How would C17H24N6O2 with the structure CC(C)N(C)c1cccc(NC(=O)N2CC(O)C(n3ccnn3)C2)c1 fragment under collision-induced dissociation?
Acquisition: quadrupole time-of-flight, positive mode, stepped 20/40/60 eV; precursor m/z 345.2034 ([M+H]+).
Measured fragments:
(86.0606, 59) (C4H8NO+) | (109.0404, 114) (C5H5N2O+) | (134.0478, 101) (C5H4N5+) | (149.0715, 581) (C8H9N2O+) | (155.0933, 288) (C6H11N4O+) | (191.1184, 245) (C11H15N2O+) | (303.1572, 263) (C14H19N6O2+) | (345.2040, 999) (C17H25N6O2+)
